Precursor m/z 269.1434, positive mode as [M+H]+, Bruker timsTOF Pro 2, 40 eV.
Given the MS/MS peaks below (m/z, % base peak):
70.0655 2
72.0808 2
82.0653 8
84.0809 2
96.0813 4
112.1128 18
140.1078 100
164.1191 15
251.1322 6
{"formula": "C12H20N4OS", "groups": "lactam; aniline nitrogen", "smiles": "C1CCCC(=O)N1C(C)CNc1nc(CC)ns1", "name": "1-{1-[(3-ethyl-1,2,4-thiadiazol-5-yl)amino]propan-2-yl}piperidin-2-one"}
